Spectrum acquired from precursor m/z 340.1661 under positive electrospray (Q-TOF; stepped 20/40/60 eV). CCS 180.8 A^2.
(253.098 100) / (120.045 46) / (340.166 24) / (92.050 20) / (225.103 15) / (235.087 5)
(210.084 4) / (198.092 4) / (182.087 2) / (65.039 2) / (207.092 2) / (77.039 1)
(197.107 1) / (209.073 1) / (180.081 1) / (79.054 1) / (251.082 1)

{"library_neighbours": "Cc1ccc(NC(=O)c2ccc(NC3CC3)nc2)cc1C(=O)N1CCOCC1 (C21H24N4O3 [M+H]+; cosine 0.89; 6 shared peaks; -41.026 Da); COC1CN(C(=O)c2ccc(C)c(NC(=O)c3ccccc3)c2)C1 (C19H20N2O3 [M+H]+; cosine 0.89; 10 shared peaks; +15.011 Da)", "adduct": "[M+H]+", "formula": "C19H21N3O3", "name": "4-methyl-N-[2-methyl-5-(morpholine-4-carbonyl)phenyl]pyridine-3-carboxamide", "smiles": "Cc1ccc(C(=O)N2CCOCC2)cc1NC(=O)c1cnccc1C"}
